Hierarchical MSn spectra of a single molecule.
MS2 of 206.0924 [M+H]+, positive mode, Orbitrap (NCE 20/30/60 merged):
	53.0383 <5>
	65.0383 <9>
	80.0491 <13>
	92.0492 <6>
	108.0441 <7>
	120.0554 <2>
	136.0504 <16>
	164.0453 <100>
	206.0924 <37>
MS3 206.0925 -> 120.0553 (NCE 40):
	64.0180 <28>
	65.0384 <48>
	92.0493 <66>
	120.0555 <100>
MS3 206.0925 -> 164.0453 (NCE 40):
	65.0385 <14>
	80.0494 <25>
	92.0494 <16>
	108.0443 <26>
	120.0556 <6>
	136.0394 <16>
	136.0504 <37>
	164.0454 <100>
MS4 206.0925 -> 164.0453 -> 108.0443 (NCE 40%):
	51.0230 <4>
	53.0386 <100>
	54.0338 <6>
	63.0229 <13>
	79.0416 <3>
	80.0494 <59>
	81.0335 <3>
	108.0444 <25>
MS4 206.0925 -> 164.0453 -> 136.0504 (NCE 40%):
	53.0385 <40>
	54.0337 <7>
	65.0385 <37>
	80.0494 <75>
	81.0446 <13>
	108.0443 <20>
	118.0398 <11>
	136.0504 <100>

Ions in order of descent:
C10H12N3O2+ -(C4H6O2)-> C6H6N3+
C10H12N3O2+ -(C3H6)-> C7H6N3O2+ -(CN2O)-> C6H6NO+
C10H12N3O2+ -(C3H6)-> C7H6N3O2+ -(CO)-> C6H6N3O+
1. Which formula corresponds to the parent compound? C10H11N3O2
2. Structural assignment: CC(C)n1ncc2cc(C(=O)O)cnc21
3. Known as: 1-isopropyl-1H-pyrazolo[3,4-b]pyridine-5-carboxylic acid
